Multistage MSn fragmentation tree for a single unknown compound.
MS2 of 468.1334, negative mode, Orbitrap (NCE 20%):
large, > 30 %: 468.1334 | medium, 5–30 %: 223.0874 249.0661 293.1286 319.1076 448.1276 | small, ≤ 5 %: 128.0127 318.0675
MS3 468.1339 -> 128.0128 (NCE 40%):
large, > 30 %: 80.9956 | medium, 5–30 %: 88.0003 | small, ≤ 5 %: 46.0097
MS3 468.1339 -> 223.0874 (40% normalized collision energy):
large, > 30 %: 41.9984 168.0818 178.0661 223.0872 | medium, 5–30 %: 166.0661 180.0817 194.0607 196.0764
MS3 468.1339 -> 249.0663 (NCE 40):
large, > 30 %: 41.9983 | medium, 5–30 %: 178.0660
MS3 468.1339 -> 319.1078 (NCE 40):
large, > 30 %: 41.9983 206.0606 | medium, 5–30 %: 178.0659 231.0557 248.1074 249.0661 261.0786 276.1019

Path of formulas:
C22H19F5N3O3- -(C19H17FN2O3)-> C3H2F4N-
C22H19F5N3O3- -(C15H9NO)-> C7H10F5N2O2-
- Adduct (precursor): [M-H]-
- Write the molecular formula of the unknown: C22H20F5N3O3
- In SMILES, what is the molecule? CC(C)(C(=O)NCC(F)(F)C(F)(F)F)C(=O)NC1C(=O)Nc2ccccc2-c2ccccc21
